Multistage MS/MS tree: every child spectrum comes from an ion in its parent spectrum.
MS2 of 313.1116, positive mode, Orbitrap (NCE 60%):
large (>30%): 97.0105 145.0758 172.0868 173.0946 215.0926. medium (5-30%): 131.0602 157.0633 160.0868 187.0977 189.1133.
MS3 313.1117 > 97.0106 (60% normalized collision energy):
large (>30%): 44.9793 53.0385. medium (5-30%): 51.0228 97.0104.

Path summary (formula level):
C16H17N4OS+ -(C11H12N4O)-> C5H5S+
{"adduct": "[M+H]+", "formula": "C16H16N4OS", "smiles": "c1nn(C)cc1-c1cncc(CNC(=O)Cc2ccsc2)c1"}
